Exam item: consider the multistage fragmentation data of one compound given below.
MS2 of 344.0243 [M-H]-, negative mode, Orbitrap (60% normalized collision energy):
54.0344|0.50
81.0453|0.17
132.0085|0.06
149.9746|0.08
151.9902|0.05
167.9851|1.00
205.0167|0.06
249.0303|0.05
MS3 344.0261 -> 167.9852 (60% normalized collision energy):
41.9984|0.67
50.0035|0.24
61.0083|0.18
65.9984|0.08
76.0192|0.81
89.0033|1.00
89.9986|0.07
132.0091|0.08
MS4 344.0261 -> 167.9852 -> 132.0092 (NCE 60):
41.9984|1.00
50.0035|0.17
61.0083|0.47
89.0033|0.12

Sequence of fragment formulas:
C13H9ClF2N3O4- -(C6H6F2N2O2)-> C7H3ClNO2- -(ClH)-> C7H2NO2-
1. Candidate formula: C13H10ClF2N3O4
2. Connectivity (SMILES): Cn1ncc(C(=O)O)c1C(=O)Nc1ccc(OC(F)F)c(Cl)c1
